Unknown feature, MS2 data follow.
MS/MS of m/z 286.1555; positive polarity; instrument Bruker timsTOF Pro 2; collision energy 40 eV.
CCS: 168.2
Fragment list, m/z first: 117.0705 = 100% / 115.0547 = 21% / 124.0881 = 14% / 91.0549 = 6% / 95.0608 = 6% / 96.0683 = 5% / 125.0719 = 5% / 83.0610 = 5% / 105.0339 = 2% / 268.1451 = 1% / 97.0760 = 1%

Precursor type [M+H]+; M(neutral) = 286.1555 - 1.0073 = 285.1482 Da.
Accurate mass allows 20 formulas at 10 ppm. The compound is C16H19N3O2 (+1.7 ppm, 9 rings plus double bonds).
With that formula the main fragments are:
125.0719 C6H9N2O+, loss of C10H11NO
124.0881 C6H10N3+, loss of C10H10O2
117.0705 C9H9+, loss of C7H11N3O2
115.0547 C9H7+, loss of C7H13N3O2
96.0683 C5H8N2+, loss of C11H12NO2
95.0608 C5H7N2+, loss of C11H13NO2
91.0549 C7H7+, loss of C9H13N3O2; benzyl/tropylium
83.0610 C4H7N2+, loss of C12H13NO2
Pretty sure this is Cn1nccc1C(CO)NC(=O)C1Cc2ccccc2C1 - formula checks out as C16H19N3O2.
